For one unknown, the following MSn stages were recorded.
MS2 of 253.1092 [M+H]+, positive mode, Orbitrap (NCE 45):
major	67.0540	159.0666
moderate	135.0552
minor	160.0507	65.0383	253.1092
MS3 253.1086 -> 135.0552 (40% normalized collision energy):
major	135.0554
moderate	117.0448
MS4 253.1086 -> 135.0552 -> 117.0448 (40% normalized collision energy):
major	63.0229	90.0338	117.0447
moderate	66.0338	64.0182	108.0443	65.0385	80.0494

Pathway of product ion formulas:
C14H13N4O+ -(C7H6N2)-> C7H7N2O+ -(H2O)-> C7H5N2+
Formula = C14H12N4O
Smiles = C1=CCC(c2nc(-c3nccc4[nH]ccc34)no2)C1
